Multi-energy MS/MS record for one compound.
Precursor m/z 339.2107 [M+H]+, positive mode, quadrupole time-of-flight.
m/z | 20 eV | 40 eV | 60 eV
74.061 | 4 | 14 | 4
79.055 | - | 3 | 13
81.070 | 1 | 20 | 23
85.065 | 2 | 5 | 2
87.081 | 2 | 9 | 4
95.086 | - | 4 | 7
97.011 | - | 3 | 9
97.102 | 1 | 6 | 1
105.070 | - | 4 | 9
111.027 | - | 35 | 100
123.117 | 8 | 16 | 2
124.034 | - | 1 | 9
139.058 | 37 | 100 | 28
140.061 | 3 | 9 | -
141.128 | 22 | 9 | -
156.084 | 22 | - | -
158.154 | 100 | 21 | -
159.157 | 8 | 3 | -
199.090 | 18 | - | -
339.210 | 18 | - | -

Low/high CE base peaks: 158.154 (C9H20NO+) / 111.027 (C6H7S+).
FORMULA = C18H30N2O2S
SMILES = N(C(=O)NC1CCOC(C(C)(C)C)C1)C(C)Cc1ccc(C)s1
